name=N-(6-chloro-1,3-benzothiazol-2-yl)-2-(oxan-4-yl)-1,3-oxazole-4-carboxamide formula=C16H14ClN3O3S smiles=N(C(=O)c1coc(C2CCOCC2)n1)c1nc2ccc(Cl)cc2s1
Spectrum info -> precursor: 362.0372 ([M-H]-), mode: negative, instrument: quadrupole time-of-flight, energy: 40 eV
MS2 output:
mz	Relative
167.967	0.384
181.971	0.096
182.978	0.323
206.979	0.097
220.982	1.000
248.978	0.085
270.069	0.091
298.066	0.068
305.040	0.561
306.047	0.154
334.042	0.142
362.038	0.525
